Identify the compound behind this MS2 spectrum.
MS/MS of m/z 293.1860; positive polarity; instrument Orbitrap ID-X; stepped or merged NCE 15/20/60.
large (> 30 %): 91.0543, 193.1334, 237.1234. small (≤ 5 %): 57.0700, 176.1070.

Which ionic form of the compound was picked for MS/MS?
[M+H]+
Monoisotopic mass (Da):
292.1787
The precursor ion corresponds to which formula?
C16H25N2O3+
Identify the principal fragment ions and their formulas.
237.1234 C12H17N2O3+, 193.1334 C11H17N2O+, 91.0543 C7H7+
Composition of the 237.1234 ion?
C12H17N2O3+
Neutral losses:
C4H8 (butene) to 237.1234; C5H8O2 (C5H8O2 (Boc group as isobutene + CO2)) to 193.1334
Do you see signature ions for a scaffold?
91.0543 = benzyl/tropylium, 57.0700 = butyl cation
What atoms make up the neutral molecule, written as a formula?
C16H24N2O3
From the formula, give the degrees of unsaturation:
6
Substructures:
alcohol; secondary amine; carbamate; benzene ring; pyrrolidine
Structure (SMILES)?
CC(C)(C)OC(=O)N1CC(O)C(NCc2ccccc2)C1
